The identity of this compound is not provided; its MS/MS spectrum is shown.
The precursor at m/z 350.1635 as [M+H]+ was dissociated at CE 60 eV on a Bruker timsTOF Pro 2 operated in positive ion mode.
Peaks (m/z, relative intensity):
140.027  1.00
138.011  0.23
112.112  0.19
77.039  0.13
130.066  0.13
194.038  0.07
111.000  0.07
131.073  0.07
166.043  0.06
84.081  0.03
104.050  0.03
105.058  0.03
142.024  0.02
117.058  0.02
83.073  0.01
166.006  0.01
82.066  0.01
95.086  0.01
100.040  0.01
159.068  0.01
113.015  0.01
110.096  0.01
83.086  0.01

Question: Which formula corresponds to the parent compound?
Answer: C18H24ClN3O2
Question: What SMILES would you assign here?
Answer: CC(N)C1CCCN(C(=O)C2CC(=O)N(c3ccccc3Cl)C2)C1
